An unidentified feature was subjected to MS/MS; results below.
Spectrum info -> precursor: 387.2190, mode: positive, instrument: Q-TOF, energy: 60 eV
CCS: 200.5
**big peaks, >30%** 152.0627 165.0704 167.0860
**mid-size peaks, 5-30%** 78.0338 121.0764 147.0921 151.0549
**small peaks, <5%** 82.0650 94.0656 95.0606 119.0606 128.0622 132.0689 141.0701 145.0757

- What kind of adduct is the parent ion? [M+H]+
- Mass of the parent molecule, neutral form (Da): 386.2107
- Which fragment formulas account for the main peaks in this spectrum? 167.0860 C13H11+, 165.0704 C13H9+, 147.0921 C9H11N2+, 121.0764 C7H9N2+, 119.0606 C7H7N2+, 78.0338 C5H4N+
- Lost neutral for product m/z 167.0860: C11H16N4O
- From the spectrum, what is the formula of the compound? C24H26N4O
- Hydrogen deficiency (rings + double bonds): 14
- Write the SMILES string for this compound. O=C(CN1CCN(c2ccccn2)CC1)NC(c1ccccc1)c1ccccc1
